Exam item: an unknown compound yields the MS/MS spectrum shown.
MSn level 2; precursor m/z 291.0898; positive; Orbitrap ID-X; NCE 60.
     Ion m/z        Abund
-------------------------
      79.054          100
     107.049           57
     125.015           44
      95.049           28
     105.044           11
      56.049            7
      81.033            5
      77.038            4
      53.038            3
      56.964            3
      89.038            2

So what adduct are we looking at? [M+H-H2O]+. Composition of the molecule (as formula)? C15H17ClN2O3. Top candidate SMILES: O=C(NCCC(O)c1ccco1)NCc1ccc(Cl)cc1.
